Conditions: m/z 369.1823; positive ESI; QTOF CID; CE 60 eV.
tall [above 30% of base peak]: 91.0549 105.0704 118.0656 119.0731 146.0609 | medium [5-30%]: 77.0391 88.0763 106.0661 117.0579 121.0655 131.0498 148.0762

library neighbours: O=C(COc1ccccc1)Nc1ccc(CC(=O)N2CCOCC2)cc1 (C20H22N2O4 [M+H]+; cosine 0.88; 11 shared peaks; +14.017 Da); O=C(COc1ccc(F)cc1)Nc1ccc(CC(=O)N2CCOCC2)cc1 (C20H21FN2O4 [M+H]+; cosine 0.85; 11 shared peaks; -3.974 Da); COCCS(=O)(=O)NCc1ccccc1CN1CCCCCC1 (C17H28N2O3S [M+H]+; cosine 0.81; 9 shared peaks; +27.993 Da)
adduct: [M+H]+
neutral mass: 368.1736
formula: C21H24N2O4
groups: amide, benzene ring, morpholine
smiles: Cc1cccc(OCC(=O)Nc2ccc(CC(=O)N3CCOCC3)cc2)c1
